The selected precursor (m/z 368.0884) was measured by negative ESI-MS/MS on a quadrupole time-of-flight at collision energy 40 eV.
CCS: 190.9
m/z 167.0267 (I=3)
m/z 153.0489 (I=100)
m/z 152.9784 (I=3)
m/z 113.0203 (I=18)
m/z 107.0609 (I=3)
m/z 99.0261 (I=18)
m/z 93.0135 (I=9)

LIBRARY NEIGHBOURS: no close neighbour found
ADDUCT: [M+HCOO]-
NEUTRAL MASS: 323.0904
CANDIDATE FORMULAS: C15H15F2N3OS (-0.6 ppm), C10H18F4NO4P (-2.4 ppm), C15H12F3N3O2 (+6.3 ppm), C15H18FN3S2 (-7.5 ppm); 66 CHNOPSFCl formulas within 10 ppm
FORMULA: C15H15F2N3OS
FRAGMENTS: 153.0489 C7H9N2S-; 113.0203 C6H3F2-
SMILES: O=C(NCc1csc(C2CC2)n1)NCc1cc(F)ccc1F
